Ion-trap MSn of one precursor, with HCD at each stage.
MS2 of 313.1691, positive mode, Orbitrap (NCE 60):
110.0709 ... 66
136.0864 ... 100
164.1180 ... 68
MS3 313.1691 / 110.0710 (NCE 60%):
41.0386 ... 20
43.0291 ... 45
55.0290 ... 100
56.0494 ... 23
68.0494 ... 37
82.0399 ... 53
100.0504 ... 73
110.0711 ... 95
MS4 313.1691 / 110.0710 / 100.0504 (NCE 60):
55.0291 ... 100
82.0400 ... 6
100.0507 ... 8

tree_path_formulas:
C14H25N4O2S+, minus C9H17NO2S gives C5H8N3+
In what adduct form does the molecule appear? [M+H]+. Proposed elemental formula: C14H24N4O2S. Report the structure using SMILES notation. CC(C)CS(=O)(=O)N1CCCC(c2nnc3n2CCC3)C1.
